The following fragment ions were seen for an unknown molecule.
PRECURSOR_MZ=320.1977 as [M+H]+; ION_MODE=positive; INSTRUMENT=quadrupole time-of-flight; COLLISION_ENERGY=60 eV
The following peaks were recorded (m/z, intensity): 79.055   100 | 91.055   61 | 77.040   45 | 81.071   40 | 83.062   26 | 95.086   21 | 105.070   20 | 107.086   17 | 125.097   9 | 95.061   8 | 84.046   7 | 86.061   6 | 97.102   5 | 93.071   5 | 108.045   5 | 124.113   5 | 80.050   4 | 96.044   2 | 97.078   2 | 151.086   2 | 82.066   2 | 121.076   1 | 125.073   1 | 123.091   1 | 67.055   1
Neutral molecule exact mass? 319.1896. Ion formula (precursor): C17H26N3O3+. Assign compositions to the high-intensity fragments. 91.055 C7H7+, 83.062 C4H7N2+, 81.071 C6H9+, 79.055 C6H7+, 77.040 C6H5+. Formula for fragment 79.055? C6H7+. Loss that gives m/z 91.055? C10H19N3O3. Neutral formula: C17H25N3O3. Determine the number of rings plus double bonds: 7. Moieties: amide. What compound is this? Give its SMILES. O=C(CCCc1nc(C2CC2)no1)NC1CCCC2OCCC12. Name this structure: 4-(3-cyclopropyl-1,2,4-oxadiazol-5-yl)-N-(octahydro-1-benzofuran-4-yl)butanamide.
